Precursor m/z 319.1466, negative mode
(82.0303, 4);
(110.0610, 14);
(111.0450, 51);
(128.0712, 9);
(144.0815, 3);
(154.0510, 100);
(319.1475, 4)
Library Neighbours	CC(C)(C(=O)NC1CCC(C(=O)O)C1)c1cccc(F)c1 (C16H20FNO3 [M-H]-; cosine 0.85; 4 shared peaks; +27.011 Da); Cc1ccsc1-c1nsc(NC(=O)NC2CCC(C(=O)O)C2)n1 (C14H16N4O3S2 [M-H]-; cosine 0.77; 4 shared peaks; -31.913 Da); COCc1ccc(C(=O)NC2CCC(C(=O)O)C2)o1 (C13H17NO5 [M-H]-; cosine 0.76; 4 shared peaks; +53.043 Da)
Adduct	[M-H]-
Candidate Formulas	C17H21FN2O3 (+0.8 ppm), C15H23F3N2S (+1.5 ppm), C13H25F4O2P (+3.3 ppm), C10H18F2N8O2 (+5.6 ppm); 34 CHNOPSFCl formulas within 10 ppm
Formula	C17H21FN2O3
Smiles	O=C(O)C1CCC(NC(=O)N2CCC(c3ccccc3F)C2)C1
Instrument	Bruker timsTOF Pro 2
Collision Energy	40 eV
Ccs	178.0
